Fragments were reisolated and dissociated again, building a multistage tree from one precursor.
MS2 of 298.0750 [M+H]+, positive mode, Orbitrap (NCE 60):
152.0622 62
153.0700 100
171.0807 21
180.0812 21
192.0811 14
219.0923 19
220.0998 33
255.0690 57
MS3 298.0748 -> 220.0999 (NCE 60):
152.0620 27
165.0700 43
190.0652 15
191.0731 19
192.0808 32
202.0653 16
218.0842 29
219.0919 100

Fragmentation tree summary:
C16H13ClN3O+ -(CHClNO)-> C15H12N2+
Predicted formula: C16H12ClN3O. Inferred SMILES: Nc1nc(=O)n(-c2cccc(-c3ccccc3)c2)cc1Cl.
